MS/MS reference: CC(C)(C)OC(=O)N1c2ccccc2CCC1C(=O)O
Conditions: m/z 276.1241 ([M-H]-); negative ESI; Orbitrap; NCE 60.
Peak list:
strong, >30%: 130.0655 [C9H8N-], 73.0652 [C4H9O-], 57.0340 [C3H5O-], 52.0187 [C3H2N-] | medium, 5-30%: 176.0710 [C10H10NO2-], 158.0597 [C10H8NO-], 128.0499 [C9H6N-] | weak, <5%: 146.0608 [C9H8NO-]
